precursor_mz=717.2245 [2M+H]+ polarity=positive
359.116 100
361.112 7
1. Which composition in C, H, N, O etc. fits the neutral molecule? C19H19ClN2O3
2. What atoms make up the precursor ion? C38H39Cl2N4O6+
3. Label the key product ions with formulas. 359.116 C19H20ClN2O3+
4. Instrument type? Bruker timsTOF Pro 2
5. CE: 20 eV
6. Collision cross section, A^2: 268.5
